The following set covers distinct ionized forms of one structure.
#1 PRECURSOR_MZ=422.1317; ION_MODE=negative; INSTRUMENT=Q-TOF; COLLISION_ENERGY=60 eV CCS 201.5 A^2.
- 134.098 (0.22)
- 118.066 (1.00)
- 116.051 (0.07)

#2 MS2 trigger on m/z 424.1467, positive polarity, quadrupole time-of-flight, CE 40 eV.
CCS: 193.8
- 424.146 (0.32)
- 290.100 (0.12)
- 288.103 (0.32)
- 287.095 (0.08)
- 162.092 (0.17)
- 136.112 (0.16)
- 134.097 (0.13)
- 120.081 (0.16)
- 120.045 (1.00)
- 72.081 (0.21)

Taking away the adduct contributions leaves 423.1390 from 422.1317 as [M-H]-; 423.1394 from 424.1467 as [M+H]+.
Formula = C20H26ClN3O3S
Fragments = from the [M+H]+ precursor, 162.092 C10H12NO+; 136.112 C9H14N+; 120.081 C8H10N+; 120.045 C7H6NO+; 72.081 C4H10N+
Smiles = CCN(CC)S(=O)(=O)c1cc(NC(=O)C(c2ccncc2)C(C)C)ccc1Cl
